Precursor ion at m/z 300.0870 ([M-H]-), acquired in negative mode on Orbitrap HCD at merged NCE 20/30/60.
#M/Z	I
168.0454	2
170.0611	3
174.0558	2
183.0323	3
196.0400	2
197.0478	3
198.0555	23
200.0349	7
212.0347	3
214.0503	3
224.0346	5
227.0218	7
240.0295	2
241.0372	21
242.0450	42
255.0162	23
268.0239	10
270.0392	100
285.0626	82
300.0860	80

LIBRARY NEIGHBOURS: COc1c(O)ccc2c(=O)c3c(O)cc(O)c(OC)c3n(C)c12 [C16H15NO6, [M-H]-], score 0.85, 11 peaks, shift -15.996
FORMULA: C16H15NO5
FRAGMENTS: 285.0626 C15H11NO5-; 270.0392 C14H8NO5-; 242.0450 C13H8NO4-
CLASS: Quinolines and derivatives / Benzoquinolines
NP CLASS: Alkaloids; Anthranilic acid alkaloids; Acridone alkaloids
GROUPS: phenol, methoxy, benzene ring, pyridine
NAME: 1,5-dihydroxy-2,3-dimethoxy-10-methyl-9-acridone
SMILES: COc1cc2c(c(O)c1OC)c(=O)c1cccc(O)c1n2C
